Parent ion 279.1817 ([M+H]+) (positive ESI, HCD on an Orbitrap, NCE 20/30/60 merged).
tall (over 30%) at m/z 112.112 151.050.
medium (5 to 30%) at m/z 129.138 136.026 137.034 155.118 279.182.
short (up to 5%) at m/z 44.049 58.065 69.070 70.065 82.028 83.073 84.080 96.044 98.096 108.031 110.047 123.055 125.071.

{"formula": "C14H22N4O2", "rdbe": "6", "smiles": "COc1ccc(NC(=O)NCC2CCN(C)CC2)cn1"}
